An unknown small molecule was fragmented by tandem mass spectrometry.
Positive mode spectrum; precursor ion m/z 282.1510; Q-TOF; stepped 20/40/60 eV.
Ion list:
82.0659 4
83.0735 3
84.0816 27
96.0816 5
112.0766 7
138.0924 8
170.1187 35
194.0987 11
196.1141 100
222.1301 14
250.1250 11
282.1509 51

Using [M+H]+, the arithmetic 282.1510 - 1.0073 gives 281.1437 Da for M.
17 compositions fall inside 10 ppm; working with C15H20FNO3 (+3.6 ppm; RDBE 6).
The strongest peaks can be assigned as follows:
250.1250 C14H17FNO2+, loss of methanol (CH4O)
222.1301 C13H17FNO+, loss of C2H4O2
196.1141 C11H15FNO+, loss of C4H6O2
170.1187 C9H16NO2+, loss of C6H5FO
84.0816 C5H10N+, loss of C10H11FO3
For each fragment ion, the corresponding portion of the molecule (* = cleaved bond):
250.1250 *C(C)C(=O)N1CCCC1COc1ccc(F)cc1
196.1141 *N1CCCC1COc1ccc(F)cc1
170.1187 *CC1CCCN1C(=O)C(C)OC
84.0816 *CC1CCCN1*
We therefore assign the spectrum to COC(C)C(=O)N1CCCC1COc1ccc(F)cc1, a compound of formula C15H20FNO3.
